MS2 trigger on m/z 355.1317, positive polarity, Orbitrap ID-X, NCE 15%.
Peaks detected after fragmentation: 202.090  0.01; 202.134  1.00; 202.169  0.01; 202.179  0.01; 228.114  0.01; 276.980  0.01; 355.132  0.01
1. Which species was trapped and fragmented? [M+H]+
2. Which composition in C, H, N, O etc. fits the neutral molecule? C19H19ClN4O
3. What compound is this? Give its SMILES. [nH]1ccc2c(N3CCN(C(=O)Nc4ccc(Cl)cc4)CC3)cccc12
